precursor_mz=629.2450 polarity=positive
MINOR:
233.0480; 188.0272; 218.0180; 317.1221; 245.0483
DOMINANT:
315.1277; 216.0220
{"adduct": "[2M+H]+", "neutral_mass": "314.1186", "formula": "C18H19ClN2O", "fragments": "233.0480 C12H10ClN2O+; 216.0220 C12H7ClNO+; 188.0272 C11H7ClN+", "smiles": "C1CCC(C)N(C(=O)c2cc(-c3ccccn3)ccc2Cl)C1", "instrument": "Bruker timsTOF Pro 2", "collision_energy": "60 eV", "ccs": "238.7"}
